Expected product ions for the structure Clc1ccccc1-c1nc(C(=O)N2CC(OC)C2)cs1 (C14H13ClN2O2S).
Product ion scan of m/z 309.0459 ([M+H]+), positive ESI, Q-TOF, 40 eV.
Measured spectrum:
# tall [over 30%]
221.9780; 193.9830
# medium [5 to 30%]
150.0111; 159.0141
# short [up to 5%]
239.9887; 166.9721
